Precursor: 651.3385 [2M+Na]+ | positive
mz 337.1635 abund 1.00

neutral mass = 314.1743
formula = C17H22N4O2
instrument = Bruker timsTOF Pro 2
collision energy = 40 eV
ccs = 252.6
